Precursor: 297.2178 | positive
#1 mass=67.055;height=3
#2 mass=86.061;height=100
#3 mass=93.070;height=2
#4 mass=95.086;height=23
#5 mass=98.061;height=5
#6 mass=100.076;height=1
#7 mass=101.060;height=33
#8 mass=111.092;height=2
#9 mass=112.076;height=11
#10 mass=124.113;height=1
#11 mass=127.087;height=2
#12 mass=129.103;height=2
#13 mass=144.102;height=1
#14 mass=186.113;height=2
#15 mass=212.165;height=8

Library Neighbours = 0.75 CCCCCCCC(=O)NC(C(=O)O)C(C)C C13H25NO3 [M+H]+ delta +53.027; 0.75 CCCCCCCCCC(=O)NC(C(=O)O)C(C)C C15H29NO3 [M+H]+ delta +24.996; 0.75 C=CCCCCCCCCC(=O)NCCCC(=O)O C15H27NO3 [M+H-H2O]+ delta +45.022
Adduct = [M+H]+
Neutral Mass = 296.2100
Candidate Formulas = C16H28N2O3 (+1.8 ppm), C10H29N6O2P (+5.3 ppm), C9H25FN8O2 (+7.0 ppm), C16H31ClF2 (+7.7 ppm); 10 CHNOPSFCl formulas within 10 ppm
Formula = C16H28N2O3
Fragments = 101.060 C5H9O2+; 95.086 C7H11+; 86.061 C4H8NO+
Smiles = COC(=O)CCCN1CCN(C(C)=O)C2(CCCCC2)C1
Instrument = Bruker timsTOF Pro 2
Collision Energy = 40 eV
Ccs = 169.6
